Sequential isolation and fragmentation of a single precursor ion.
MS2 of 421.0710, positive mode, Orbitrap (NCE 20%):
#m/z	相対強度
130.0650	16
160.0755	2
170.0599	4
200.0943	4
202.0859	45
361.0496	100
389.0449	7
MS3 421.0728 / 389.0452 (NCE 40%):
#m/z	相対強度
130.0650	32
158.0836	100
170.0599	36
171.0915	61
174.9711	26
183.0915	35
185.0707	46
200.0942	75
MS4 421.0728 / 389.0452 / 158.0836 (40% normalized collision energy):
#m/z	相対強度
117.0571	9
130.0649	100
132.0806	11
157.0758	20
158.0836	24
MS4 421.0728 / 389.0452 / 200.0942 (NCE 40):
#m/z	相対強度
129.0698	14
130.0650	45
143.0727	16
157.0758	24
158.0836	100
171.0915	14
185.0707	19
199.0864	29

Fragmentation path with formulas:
C20H19Cl2N2O4+, minus CH4O gives C19H15Cl2N2O3+, minus C9H5Cl2O3 gives C10H10N2+
C20H19Cl2N2O4+, minus CH4O gives C19H15Cl2N2O3+, minus C7H3Cl2O2 gives C12H12N2O+
Adduct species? [M+H]+
Assigned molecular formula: C20H18Cl2N2O4
Compound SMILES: COC(=O)C(Cc1c[nH]c2ccccc12)NC(=O)COc1ccc(Cl)cc1Cl
